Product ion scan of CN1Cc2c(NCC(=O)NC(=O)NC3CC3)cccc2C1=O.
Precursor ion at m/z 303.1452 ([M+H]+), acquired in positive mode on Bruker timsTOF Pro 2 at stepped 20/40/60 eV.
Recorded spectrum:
BEGIN PEAKS
118.066  468
144.045  173
161.072  312
162.079  730
175.087  951
220.109  945
246.088  999
END PEAKS
Ion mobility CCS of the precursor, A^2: 176.6
